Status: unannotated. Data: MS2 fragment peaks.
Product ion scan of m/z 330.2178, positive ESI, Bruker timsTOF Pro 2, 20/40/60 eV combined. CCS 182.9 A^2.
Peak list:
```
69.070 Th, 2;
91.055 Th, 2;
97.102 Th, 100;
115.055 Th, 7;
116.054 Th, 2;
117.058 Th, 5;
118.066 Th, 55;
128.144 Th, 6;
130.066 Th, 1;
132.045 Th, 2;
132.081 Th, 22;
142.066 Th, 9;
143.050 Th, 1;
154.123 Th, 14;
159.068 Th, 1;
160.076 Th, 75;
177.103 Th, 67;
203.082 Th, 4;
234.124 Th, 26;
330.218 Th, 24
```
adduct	[M+H]+
neutral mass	329.2103
precursor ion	C19H28N3O2+
fragments	177.103 C10H13N2O+; 160.076 C10H10NO+; 97.102 C7H13+
formula	C19H27N3O2
rdbe	8
groups	lactam; urea; benzene ring
smiles	CN(C(=O)NCC1CC(=O)Nc2ccccc21)C1CCCCCC1
